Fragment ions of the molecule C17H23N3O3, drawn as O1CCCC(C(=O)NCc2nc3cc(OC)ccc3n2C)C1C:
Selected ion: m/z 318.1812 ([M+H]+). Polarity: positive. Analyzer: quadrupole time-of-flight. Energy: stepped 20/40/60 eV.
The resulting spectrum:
m_z <- c(99.0806, 132.0686, 160.0638, 175.0873, 192.1138, 318.1816)
intensity <- c(5, 24, 19, 100, 15, 95)
CCS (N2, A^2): 178.3
